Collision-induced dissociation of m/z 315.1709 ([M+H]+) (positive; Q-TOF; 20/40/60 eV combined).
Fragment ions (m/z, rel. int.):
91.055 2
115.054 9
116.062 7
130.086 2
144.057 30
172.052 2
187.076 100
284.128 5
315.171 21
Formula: C18H22N2O3
Name: N-(1-methyl-6-oxopiperidin-3-yl)-5-(propan-2-yl)-1-benzofuran-3-carboxamide
Smiles: CC(C)c1ccc2occ(C(=O)NC3CCC(=O)N(C)C3)c2c1
